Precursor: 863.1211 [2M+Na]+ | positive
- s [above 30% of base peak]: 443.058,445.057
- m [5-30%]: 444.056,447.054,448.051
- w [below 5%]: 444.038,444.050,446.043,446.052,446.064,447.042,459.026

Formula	C17H22Cl2N2O4S
Instrument	Bruker timsTOF Pro 2
Collision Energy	40 eV
